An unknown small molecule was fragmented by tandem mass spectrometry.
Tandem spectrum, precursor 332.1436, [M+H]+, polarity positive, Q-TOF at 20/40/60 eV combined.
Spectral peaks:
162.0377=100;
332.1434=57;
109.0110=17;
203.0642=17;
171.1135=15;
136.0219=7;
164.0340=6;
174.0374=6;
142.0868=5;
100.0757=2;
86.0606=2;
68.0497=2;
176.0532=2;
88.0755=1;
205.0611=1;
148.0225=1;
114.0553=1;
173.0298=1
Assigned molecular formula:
C17H21N3O2S
Annotated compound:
3-[3-(1,3-benzothiazol-2-yl)azetidin-1-yl]-1-(morpholin-4-yl)propan-1-one
In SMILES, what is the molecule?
O=C(CCN1CC(c2nc3ccccc3s2)C1)N1CCOCC1
